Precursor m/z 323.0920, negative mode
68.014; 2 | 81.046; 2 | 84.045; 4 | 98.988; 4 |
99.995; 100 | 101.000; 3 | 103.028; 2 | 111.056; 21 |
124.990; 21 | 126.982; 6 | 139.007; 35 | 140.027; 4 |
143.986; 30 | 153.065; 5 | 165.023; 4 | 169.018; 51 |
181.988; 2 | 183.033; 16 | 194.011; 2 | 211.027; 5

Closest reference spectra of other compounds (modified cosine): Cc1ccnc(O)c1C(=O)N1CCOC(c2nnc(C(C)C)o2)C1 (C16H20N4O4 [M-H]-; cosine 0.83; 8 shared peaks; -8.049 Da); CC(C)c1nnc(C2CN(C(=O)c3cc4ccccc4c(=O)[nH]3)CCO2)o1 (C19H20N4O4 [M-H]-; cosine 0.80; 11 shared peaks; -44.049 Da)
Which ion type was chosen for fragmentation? [M-H]-
Suggest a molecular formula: C14H17ClN4O3
Annotation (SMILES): CC(C)c1nnc(C2CN(C(=O)c3cc(Cl)c[nH]3)CCO2)o1
Instrument: Bruker timsTOF Pro 2
Energy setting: 40 eV
Collision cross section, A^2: 170.2
